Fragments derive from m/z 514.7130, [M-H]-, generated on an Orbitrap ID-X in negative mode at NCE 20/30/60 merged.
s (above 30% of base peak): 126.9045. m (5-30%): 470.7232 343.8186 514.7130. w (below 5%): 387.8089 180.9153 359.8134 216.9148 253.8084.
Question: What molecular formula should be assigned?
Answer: C7H3I3O3
Question: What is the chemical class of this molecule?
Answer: Benzene and substituted derivatives / Benzoic acids and derivatives
Question: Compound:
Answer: 3-Hydroxy-2,4,6-triiodobenzoic acid
Question: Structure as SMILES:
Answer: O=C(O)c1c(I)cc(I)c(O)c1I
